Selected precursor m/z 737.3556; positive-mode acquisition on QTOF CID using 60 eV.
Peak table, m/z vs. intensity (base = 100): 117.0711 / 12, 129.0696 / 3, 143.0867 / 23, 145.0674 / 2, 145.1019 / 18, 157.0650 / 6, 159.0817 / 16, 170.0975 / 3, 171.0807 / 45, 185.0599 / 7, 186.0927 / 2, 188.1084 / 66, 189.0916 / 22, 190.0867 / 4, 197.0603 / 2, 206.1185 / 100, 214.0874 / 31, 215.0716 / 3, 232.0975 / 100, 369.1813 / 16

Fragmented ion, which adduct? [2M+H]+. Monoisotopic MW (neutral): 368.1736. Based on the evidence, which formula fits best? C21H24N2O4. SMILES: O=C(O)c1ccccc1C1CCN(C(=O)NCCc2cccc(O)c2)CC1.
